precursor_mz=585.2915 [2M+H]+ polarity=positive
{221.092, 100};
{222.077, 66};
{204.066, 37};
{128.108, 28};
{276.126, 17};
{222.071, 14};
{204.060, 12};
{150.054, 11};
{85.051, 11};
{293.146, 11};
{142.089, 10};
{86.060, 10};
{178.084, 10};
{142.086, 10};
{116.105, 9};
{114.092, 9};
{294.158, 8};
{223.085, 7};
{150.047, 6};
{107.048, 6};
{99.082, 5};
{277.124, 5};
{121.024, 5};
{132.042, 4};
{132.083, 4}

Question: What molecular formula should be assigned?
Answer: C15H20N2O4
Question: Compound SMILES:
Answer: CC1CCOCCN1C(=O)COc1ccc(C(N)=O)cc1
Question: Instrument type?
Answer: Bruker timsTOF Pro 2
Question: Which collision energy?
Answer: 60 eV
Question: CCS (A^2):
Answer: 235.0
